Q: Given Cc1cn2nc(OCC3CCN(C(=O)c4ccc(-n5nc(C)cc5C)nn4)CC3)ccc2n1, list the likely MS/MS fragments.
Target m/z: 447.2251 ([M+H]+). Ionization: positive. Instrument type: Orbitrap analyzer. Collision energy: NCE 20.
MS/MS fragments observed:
> 98.0962;244
> 150.0661;30
> 185.0822;94
> 298.1665;926
> 306.1464;259
> 350.1363;39
> 447.2247;999
